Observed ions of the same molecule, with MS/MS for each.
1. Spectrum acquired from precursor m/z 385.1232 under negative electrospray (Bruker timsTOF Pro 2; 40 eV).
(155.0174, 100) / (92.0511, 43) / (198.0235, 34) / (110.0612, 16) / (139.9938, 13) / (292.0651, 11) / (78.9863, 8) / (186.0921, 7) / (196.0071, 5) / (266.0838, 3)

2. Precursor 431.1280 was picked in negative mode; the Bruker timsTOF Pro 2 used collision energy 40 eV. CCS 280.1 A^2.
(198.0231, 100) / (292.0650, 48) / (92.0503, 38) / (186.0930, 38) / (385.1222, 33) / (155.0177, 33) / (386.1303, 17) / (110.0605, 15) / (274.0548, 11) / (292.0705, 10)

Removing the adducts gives 386.1305 from 385.1232 as [M-H]-, 386.1298 from 431.1280 as [M+HCOO]-.
1. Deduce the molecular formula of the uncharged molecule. C20H22N2O4S
2. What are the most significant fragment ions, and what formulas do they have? from the [M+HCOO]- precursor, 385.1222 C20H21N2O4S-, 292.0650 C14H14NO4S-, 198.0231 C8H8NO3S-, 186.0930 C12H12NO-, 92.0503 C6H6N-
3. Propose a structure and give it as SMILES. c1cc(S(C)(=O)=O)ccc1C(=O)N1CCCC(C(=O)Nc2ccccc2)C1
